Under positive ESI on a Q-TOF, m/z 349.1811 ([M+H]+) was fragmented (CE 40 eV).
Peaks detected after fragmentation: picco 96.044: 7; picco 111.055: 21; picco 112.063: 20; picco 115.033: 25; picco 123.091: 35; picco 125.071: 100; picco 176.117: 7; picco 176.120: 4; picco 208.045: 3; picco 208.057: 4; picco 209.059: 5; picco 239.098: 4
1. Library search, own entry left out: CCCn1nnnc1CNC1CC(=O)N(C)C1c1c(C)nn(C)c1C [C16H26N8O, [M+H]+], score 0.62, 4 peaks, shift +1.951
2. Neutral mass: 348.1732
3. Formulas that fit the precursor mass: C16H24N6OS (+1.7 ppm), C11H19F3N10 (-2.3 ppm), C20H26ClFN2 (-8.7 ppm); 48 CHNOPSFCl formulas within 10 ppm
4. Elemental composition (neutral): C16H24N6OS
5. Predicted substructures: lactam, secondary amine, pyrazole
6. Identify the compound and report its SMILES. C1C(=O)N(C)C(c2c(C)nn(C)c2C)C1NCc1nnc(CC)s1
